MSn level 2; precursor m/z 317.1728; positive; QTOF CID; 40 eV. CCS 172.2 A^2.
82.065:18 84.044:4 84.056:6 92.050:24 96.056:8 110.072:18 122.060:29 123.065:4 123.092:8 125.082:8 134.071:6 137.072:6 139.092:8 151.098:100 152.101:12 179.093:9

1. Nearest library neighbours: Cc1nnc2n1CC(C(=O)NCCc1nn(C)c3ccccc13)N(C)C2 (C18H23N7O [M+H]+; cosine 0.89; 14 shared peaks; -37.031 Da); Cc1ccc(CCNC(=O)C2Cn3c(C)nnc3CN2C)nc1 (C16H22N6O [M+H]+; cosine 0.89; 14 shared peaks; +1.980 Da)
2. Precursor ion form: [M+H]+
3. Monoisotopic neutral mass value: 316.1648
4. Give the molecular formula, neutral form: C15H20N6O2
5. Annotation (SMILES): COc1ccc(CNC(=O)C2Cn3c(C)nnc3CN2C)nc1
6. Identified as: N-[(5-methoxypyridin-2-yl)methyl]-3,7-dimethyl-5H,6H,7H,8H-[1,2,4]triazolo[4,3-a]pyrazine-6-carboxamide
